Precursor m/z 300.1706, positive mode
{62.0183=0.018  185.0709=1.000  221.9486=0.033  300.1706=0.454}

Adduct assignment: [M+H]+. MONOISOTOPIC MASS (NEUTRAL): 299.1634. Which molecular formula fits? C17H21N3O2. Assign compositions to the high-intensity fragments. 185.0709 C11H9N2O+. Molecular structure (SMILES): Cc1ccccc1-n1cc(C(=O)NCC2CCCOC2)cn1. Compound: 1-(2-methylphenyl)-N-[(oxan-3-yl)methyl]-1H-pyrazole-4-carboxamide. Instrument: Orbitrap ID-X. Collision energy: NCE 20.
